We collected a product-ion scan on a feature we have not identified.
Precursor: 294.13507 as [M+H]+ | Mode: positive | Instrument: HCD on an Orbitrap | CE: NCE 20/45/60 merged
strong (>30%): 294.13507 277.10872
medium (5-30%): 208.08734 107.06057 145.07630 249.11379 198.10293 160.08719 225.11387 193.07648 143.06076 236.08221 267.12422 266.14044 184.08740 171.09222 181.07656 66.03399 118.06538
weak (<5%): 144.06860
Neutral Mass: 293.1277
Precursor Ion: C16H16N5O+
Fragments: 277.10872 C16H13N4O+; 266.14044 C15H16N5+; 184.08740 C11H10N3+; 171.09222 C11H11N2+; 160.08719 C9H10N3+; 145.07630 C9H9N2+; 143.06076 C9H7N2+; 107.06057 C6H7N2+
Formula: C16H15N5O
Smiles: Cc1ccc2ncnc(N3Cc4nc(C)[nH]c(=O)c4C3)c2c1
